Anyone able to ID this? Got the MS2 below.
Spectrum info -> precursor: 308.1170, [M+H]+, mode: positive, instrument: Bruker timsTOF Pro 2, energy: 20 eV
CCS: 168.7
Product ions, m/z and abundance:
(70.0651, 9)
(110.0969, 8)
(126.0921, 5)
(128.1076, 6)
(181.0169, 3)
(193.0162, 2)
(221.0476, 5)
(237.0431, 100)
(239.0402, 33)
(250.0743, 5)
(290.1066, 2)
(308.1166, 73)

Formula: C15H18ClN3O2
Groups: alcohol, tertiary amine, benzene ring, pyrimidine, aryl chloride
Smiles: CN(CC(O)Cn1cnc2c(Cl)cccc2c1=O)C1CC1
